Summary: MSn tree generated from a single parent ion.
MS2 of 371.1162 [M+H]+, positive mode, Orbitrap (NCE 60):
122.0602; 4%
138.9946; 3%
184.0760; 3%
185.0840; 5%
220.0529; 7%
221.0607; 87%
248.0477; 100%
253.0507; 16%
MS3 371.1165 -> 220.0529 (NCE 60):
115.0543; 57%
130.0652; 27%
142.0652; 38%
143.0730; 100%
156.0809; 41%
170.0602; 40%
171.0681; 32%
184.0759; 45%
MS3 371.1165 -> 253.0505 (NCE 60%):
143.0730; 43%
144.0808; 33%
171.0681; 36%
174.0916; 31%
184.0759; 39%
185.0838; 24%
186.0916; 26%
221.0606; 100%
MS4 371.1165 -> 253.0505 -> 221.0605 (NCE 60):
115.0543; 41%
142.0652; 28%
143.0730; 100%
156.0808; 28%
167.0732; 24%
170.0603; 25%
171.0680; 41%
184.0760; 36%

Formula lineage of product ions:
C20H20ClN2O3+ -(C8H9NO2)-> C12H11ClNO+
FORMULA: C20H19ClN2O3
SMILES: COc1ccc(NC(=O)c2ccc(NC3=C(C)C(=O)CC3)c(Cl)c2)cc1
